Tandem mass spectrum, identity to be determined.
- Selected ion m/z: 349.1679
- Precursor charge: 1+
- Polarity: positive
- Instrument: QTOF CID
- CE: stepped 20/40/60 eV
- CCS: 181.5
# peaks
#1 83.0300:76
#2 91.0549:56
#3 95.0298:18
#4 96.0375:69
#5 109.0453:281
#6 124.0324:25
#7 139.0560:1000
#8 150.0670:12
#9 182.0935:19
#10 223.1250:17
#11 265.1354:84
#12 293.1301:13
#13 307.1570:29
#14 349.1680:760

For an [M+H]+ ion, the uncharged species has mass 349.1679 - 1.0073 = 348.1606 Da.
Taking C17H21FN4O3 from the 58 candidates at 10 ppm (+2.5 ppm error, RDBE 9).
Subformula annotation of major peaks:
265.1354 C14H18FN2O2+, loss of C3H4N2O
139.0560 C8H8FO+, loss of C9H14N4O2
109.0453 C7H6F+, loss of C10H16N4O3; fluorobenzyl
96.0375 C6H5F+, loss of C11H17N4O3
83.0300 C5H4F+, loss of C12H18N4O3
Output: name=N-{1-[(2-fluoro-5-methoxyphenyl)methyl]-3-(3-methyl-1,2,4-oxadiazol-5-yl)pyrrolidin-3-yl}acetamide; formula=C17H21FN4O3; smiles=C1N(Cc2cc(OC)ccc2F)CCC1(NC(C)=O)c1nc(C)no1
